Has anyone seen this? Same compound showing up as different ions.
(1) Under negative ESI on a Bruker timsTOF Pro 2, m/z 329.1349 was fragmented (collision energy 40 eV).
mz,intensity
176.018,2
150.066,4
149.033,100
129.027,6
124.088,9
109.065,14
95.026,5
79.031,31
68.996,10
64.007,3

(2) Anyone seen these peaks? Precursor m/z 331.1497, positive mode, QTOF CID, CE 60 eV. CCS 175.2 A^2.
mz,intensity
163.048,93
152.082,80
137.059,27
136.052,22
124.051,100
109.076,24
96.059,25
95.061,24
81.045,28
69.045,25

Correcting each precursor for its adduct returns 330.1422 from 329.1349 as [M-H]-, 330.1424 from 331.1497 as [M+H]+.
Molecular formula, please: C13H17F3N6O. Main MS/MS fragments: from the [M+H]+ precursor, 163.048 C6H6F3N2+; 152.082 C7H10N3O+; 124.051 C5H6N3O+; 95.061 C5H7N2+; 81.045 C4H5N2+. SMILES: CCc1nn(C)cc1NC(=O)NCc1cc(C(F)(F)F)nn1C. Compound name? 3-(3-ethyl-1-methyl-1H-pyrazol-4-yl)-1-{[1-methyl-3-(trifluoromethyl)-1H-pyrazol-5-yl]methyl}urea.
